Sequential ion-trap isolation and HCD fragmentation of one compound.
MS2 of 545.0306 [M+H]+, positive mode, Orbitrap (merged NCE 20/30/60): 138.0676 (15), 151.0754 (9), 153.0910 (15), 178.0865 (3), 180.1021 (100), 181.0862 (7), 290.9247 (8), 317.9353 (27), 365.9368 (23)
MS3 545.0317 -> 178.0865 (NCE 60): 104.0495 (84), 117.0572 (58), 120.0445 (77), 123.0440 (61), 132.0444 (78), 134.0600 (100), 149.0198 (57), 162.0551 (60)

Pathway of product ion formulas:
C23H18Cl2F3N2O4S+ -(C13H6Cl2F3NO2S)-> C10H12NO2+
1. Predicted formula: C23H17Cl2F3N2O4S
2. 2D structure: COc1cc2c(cc1OC)CN(C(=O)c1c(Sc3c(Cl)cccc3Cl)cc(C(F)(F)F)[nH]c1=O)C2
